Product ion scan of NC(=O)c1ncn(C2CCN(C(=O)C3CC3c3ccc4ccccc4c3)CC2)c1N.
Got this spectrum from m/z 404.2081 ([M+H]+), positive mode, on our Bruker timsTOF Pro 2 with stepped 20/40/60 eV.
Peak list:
110.0607 12 C6H8NO+
152.0624 12 C12H8+
165.0702 11 C13H9+
167.0859 63 C13H11+
177.0703 43 C14H9+
195.0808 100 C14H11O+
387.1823 77 C23H23N4O2+
404.2090 22 C23H26N5O2+
CCS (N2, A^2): 191.2
